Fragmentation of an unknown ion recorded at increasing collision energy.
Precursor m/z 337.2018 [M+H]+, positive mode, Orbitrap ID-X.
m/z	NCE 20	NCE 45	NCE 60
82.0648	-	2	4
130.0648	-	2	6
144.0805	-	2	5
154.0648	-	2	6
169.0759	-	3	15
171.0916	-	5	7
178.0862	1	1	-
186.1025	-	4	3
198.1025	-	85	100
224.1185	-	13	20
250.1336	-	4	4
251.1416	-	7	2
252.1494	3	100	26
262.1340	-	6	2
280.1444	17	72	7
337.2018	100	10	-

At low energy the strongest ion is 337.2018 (C20H25N4O+), but at high energy 198.1025 (C12H12N3+) outgrows it.
1. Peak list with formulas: 280.1444 C17H18N3O+, 252.1494 C16H18N3+, 224.1185 C14H14N3+, 198.1025 C12H12N3+, 169.0759 C11H9N2+
2. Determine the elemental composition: C20H24N4O
3. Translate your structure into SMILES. Cc1ccccc1-c1ccc(N2CCC(C(=O)NC3CC3)CC2)nn1
